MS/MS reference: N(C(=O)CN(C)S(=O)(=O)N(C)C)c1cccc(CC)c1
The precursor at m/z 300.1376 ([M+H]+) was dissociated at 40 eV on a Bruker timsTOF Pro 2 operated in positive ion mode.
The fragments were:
MAJOR: 105.071 [C8H9+] 108.012 [C2H6NO2S+] 120.081 [C8H10N+] | MODERATE: 77.040 [C6H5+] 79.055 [C6H7+] 91.055 [C7H7+] 93.070 [C7H9+] 103.055 [C8H7+] 133.077 [C8H9N2+] 134.097 [C9H12N+] 148.077 [C9H10NO+] 151.054 166.033 | MINOR: 122.098 [C8H12N+] 132.081 [C9H10N+] 134.085 [C8H10N2+] 147.093 [C9H11N2+] 161.071 [C9H9N2O+] 162.079 [C9H10N2O+] 163.124 [C10H15N2+]
CCS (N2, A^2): 169.4
